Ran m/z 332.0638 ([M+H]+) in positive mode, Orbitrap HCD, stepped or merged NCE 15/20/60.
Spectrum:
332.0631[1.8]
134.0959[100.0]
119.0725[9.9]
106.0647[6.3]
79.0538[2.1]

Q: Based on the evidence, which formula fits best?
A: C17H18BrNO
Q: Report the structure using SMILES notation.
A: CCc1ccc(NCCC(=O)c2ccc(Br)cc2)cc1
